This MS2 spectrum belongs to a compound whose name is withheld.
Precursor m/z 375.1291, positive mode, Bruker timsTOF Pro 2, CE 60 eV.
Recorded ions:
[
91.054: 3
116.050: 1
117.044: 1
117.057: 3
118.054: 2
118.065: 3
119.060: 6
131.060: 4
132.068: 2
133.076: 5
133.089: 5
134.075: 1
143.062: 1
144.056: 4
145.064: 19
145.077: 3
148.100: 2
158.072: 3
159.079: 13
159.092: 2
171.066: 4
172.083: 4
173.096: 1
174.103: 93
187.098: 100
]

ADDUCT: [M+H]+
FORMULA: C18H19FN4O2S
NAME: 1-(4-fluorophenyl)-N-methyl-N-{1-[4-(1H-1,2,4-triazol-1-yl)phenyl]ethyl}methanesulfonamide
SMILES: CN(C(C)c1ccc(-n2cncn2)cc1)S(=O)(=O)Cc1ccc(F)cc1
